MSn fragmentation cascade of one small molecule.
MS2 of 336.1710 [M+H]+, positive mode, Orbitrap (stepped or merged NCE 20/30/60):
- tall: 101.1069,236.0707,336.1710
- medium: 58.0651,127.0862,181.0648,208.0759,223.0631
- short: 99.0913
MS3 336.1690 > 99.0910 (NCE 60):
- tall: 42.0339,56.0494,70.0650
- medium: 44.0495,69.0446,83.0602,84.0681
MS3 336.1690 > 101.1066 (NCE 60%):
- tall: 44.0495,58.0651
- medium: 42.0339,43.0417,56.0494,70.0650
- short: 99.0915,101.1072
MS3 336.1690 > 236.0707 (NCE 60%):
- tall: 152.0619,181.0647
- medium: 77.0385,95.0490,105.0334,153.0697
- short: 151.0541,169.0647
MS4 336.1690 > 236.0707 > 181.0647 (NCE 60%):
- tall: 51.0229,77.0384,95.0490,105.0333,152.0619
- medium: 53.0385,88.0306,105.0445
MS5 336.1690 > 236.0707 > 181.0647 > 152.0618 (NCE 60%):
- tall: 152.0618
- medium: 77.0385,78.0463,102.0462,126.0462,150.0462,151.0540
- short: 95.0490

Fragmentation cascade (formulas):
C20H22N3O2+ -(C15H11NO2)-> C5H11N2+
C20H22N3O2+ -(C15H9NO2)-> C5H13N2+
C20H22N3O2+ -(C5H12N2)-> C15H10NO2+ -(C2HNO)-> C13H9O+ -(CHO)-> C12H8+
formula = C20H21N3O2
smiles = C(=O)(c1cc2cc(Oc3ccccc3)ccc2[nH]1)N1CCN(C)CC1
name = (4-methylpiperazin-1-yl)(5-phenoxy-1H-indol-2-yl)methanone
